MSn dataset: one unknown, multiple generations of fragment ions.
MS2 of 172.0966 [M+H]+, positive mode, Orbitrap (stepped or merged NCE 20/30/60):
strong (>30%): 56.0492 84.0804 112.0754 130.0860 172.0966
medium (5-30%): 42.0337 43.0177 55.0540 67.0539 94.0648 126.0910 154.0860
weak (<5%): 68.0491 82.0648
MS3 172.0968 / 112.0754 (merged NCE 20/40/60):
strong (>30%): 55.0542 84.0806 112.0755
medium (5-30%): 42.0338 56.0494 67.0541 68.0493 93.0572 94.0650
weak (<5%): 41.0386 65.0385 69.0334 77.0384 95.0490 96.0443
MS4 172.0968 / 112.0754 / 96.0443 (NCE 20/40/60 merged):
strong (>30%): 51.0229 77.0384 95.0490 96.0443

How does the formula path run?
C8H14NO3+, minus C2H4O2 gives C6H10NO+, minus CH4 gives C5H6NO+
- Neutral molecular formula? C8H13NO3
- Molecular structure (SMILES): CC(=O)N1CCC(C(=O)O)CC1
